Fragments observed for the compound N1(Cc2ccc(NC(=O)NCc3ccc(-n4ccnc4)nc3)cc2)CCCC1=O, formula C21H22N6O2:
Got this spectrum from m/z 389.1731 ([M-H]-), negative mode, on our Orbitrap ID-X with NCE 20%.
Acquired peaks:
389.1764 6
199.0630 100 C10H7N4O-
189.1037 26 C11H13N2O-
173.0836 4 C9H9N4-
171.0678 8 C9H7N4-
84.0453 99 C4H6NO-
41.9982 6 CNO-
